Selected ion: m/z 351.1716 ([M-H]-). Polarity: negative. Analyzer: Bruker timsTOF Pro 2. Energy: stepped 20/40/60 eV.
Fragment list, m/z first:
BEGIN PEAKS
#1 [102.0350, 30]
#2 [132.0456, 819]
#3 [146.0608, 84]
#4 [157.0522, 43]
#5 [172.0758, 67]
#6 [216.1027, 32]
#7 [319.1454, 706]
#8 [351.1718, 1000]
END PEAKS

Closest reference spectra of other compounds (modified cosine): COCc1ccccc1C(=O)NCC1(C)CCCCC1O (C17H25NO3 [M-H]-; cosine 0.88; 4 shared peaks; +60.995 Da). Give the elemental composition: C21H24N2O3. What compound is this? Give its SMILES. C1(CNC(=O)c2ccccc2COC)CC(=O)N(C)C1c1ccccc1. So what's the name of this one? 2-(methoxymethyl)-N-{[(2R,3S)-1-methyl-5-oxo-2-phenylpyrrolidin-3-yl]methyl}benzamide.
